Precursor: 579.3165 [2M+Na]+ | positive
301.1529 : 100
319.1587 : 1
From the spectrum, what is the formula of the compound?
C15H22N2O3
Which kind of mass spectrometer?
Bruker timsTOF Pro 2
Energy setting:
40 eV
Collision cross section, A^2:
235.6
